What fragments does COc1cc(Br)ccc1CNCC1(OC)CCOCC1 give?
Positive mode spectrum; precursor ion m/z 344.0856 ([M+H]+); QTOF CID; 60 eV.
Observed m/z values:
Mz = np.array([89.039, 90.047, 92.062, 168.965, 198.974])
I = np.array([43, 100, 6, 73, 6])
label = ["C7H5+", "C7H6+", "C7H8+", "C7H6Br+", "C8H8BrO+"]
CCS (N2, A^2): 174.1
